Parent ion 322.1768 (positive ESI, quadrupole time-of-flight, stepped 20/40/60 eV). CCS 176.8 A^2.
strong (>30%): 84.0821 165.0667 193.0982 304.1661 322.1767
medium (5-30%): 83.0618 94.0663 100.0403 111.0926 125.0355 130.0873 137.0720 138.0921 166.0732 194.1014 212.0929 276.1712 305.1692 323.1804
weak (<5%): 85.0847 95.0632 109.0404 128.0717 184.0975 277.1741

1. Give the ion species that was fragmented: [M+H]+
2. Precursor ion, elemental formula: C16H24N3O4+
3. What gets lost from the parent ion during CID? H2O (water) to 304.1661, CH2O2 (formic acid (or H2O + CO)) to 276.1712
4. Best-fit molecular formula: C16H23N3O4
5. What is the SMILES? O=C(O)C1CCCCN1C(=O)CCc1nc(C2CCCC2)no1
